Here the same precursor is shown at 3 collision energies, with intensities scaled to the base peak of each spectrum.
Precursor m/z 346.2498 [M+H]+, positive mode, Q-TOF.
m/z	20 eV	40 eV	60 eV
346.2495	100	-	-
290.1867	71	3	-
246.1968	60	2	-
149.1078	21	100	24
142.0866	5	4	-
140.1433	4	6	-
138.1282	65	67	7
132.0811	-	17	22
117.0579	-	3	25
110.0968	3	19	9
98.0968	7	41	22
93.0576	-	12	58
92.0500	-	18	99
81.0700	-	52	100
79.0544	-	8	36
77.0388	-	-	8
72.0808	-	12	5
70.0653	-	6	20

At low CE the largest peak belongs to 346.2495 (C20H32N3O2+); by high CE, 81.0700 (C6H9+) is largest.
What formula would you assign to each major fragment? 290.1867 C16H24N3O2+; 246.1968 C15H24N3+; 149.1078 C9H13N2+; 138.1282 C9H16N+; 132.0811 C9H10N+; 117.0579 C8H7N+; 110.0968 C7H12N+; 98.0968 C6H12N+. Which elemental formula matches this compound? C20H31N3O2. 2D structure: CC(C)(C)OC(=O)NC1CCC(CN(Cc2ccccn2)C2CC2)C1.
